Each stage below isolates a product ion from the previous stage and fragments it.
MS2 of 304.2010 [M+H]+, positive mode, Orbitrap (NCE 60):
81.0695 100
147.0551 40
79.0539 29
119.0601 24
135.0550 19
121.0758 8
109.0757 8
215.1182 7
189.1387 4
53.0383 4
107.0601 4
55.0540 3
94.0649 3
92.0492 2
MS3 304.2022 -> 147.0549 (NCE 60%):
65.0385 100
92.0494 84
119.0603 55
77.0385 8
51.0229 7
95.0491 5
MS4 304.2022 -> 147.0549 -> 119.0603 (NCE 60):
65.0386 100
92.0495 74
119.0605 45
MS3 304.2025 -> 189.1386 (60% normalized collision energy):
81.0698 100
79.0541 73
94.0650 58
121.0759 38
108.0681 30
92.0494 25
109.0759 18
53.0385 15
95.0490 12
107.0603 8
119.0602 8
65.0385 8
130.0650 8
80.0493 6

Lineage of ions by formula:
C17H26N3O2+ -(C9H19NO)-> C8H7N2O+ -(CO)-> C7H7N2+
C17H26N3O2+ -(C5H9NO2)-> C12H17N2+
Formula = C17H25N3O2
Smiles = CC(O)CCNC(=O)Nc1ccccc1N1CC2CCC1C2
